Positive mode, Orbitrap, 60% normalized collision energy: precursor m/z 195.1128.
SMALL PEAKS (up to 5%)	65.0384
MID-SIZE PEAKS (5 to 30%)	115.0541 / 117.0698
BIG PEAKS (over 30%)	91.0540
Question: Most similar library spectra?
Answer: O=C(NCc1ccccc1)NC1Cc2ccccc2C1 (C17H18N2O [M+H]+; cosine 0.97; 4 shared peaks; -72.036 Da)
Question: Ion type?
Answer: [M+H]+
Question: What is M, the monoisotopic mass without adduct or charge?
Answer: 194.1055
Question: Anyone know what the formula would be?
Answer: C10H14N2O2
Question: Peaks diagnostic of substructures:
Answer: 91.0540 = benzyl/tropylium
Question: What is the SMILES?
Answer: NC(=O)OCC(N)Cc1ccccc1
Question: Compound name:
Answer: Solriamfetol
